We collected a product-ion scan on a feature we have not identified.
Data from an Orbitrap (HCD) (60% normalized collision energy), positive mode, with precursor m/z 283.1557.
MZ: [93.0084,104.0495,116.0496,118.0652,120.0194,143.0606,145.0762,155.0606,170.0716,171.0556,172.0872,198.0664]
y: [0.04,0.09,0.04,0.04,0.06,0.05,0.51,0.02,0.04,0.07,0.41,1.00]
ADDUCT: [M+H]+
NEUTRAL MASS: 282.1481
PRECURSOR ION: C16H19N4O+
FRAGMENTS: 198.0664 C11H8N3O+; 172.0872 C10H10N3+; 170.0716 C10H8N3+; 120.0194 C5H2N3O+
FORMULA: C16H18N4O
RDBE: 10
GROUPS: urea; benzene ring; pyrimidine
SMILES: CC1(NC(=O)Nc2cnc(-c3ccccc3)nc2)CCC1
